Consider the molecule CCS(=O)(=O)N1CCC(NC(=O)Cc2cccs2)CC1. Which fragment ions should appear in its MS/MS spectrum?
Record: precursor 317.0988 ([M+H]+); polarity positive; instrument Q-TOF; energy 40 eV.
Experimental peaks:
30-100%: [84.0811 [C5H10N+] 97.0113 [C5H5S+]]
5-30%: [99.0074 112.1130 122.0279 [C3H8NO2S+] 176.0746 [C7H14NO2S+]]
0-5%: [82.0652 [C5H8N+] 83.0727 [C5H9N+] 99.0266 [C5H7S+] 125.0061 [C6H5OS+]]
